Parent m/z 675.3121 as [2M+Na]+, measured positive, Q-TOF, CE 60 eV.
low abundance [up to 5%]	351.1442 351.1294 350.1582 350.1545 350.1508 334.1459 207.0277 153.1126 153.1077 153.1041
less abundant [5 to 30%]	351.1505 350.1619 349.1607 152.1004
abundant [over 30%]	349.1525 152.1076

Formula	C19H22N2O3
Fragments	349.1525 C19H22N2NaO3+
Smiles	COc1ccccc1C1CC1NC(=O)NCCc1cccc(O)c1
